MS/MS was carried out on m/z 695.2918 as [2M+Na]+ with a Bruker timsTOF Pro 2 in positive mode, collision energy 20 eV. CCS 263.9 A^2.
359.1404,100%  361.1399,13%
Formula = C17H24N2O3S
